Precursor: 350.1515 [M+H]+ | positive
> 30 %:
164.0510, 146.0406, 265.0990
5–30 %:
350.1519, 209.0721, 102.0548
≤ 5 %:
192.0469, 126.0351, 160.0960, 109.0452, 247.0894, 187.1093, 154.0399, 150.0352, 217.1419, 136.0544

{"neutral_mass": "349.1438", "formula": "C17H20FN3O4", "smiles": "CC(C)NC(=O)OC1CN(C(=O)C2CC(=O)Nc3cc(F)ccc32)C1", "instrument": "Bruker timsTOF Pro 2", "collision_energy": "stepped 20/40/60 eV", "ccs": "183.6"}
